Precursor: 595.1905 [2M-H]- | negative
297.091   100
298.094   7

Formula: C13H18N2O4S
Fragments: 297.091 C13H17N2O4S-
Instrument: Bruker timsTOF Pro 2
Collision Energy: 20 eV
Ccs: 230.1
